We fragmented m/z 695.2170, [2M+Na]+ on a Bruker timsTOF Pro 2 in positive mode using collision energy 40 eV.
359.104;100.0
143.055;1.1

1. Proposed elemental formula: C16H20N2O4S
